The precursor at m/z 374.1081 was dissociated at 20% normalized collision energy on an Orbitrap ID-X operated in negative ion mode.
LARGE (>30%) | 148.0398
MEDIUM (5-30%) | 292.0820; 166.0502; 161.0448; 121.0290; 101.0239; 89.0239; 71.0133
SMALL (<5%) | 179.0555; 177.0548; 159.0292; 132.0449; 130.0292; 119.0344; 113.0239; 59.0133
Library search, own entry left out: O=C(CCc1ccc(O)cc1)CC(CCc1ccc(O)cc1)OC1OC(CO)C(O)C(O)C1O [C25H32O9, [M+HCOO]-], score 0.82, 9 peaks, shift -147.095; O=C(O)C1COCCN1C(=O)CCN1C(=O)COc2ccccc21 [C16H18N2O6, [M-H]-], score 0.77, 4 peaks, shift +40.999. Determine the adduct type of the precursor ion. [M+HCOO]-. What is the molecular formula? C14H19NO8. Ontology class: Organooxygen compounds. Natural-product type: Amino acids and Peptides / Amino acid glycosides. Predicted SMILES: N#CC=C1C=CC(O)C(O)C1OC1OC(CO)C(O)C(O)C1O. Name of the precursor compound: Lithospermoside. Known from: Semiaquilegia adoxoides, Purshia mexicana, Tylosema fassoglense, among others.
